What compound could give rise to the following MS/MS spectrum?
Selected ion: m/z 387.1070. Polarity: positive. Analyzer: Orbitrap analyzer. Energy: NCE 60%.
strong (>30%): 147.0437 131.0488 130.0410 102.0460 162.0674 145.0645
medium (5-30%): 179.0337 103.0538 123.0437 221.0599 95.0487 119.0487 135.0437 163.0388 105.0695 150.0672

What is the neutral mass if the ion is [M+H]+? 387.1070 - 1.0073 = 386.0997 Da.
90 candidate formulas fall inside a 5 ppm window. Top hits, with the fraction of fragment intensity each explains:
C18H20F2O5S -0.6 ppm, 100%
C20H18O8 -1.1 ppm, 100%
C14H19N4O7P +1.5 ppm, 100%
C21H19FO4S +2.4 ppm, 100%
Fragment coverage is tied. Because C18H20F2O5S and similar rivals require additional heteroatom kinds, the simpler C20H18O8 is chosen (-1.1 ppm; RDBE 12).
Here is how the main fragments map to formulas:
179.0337 C9H7O4+, loss of C11H12O4
162.0674 C10H10O2+, loss of C10H9O6
147.0437 C9H7O2+, loss of C11H12O6
145.0645 C10H9O+, loss of C10H10O7
131.0488 C9H7O+, loss of C11H12O7
130.0410 C9H6O+, loss of C11H13O7
123.0437 C7H7O2+, loss of C13H12O6
103.0538 C8H7+, loss of C12H12O8
102.0460 C8H6+, loss of C12H13O8
Candidate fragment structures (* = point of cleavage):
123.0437 *c1ccc(O)c(OC)c1
What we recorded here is Cleomiscosin A, with formula C20H18O8 and SMILES COc1cc(C2Oc3c(OC)cc4ccc(=O)oc4c3OC2CO)ccc1O.
What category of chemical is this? Coumarinolignans
